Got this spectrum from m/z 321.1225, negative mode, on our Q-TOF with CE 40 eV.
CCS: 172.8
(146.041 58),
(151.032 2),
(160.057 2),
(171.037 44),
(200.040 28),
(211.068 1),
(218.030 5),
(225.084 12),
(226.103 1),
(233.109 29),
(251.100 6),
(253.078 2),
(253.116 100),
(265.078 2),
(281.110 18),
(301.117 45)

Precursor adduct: [M-H]-. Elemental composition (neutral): C17H17F3N2O. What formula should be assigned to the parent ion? C17H16F3N2O-. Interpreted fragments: 301.117 C17H15F2N2O-, 200.040 C11H5FN2O-, 146.041 C9H5FN-. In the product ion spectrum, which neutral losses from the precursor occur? FH (hydrogen fluoride) to 301.117. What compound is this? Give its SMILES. O=C(NC1(C(F)F)CCCCC1)c1cnc2c(F)cccc2c1.
